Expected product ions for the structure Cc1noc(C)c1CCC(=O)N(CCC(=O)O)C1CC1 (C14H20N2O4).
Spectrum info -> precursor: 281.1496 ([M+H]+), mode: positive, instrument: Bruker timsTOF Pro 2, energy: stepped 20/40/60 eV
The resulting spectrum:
<pre>
1) 68.0502  0.03 = C4H6N+
2) 70.0661  0.14 = C4H8N+
3) 82.0660  0.03 = C5H8N+
4) 110.0606  0.47 = C6H8NO+
5) 112.0763  0.21 = C6H10NO+
6) 130.0868  1.00 = C6H12NO2+
7) 152.0714  0.21 = C8H10NO2+
8) 170.0817  0.10 = C8H12NO3+
9) 221.1283  0.12 = C12H17N2O2+
10) 263.1400  0.35 = C14H19N2O3+
11) 281.1505  0.27 = C14H21N2O4+
</pre>
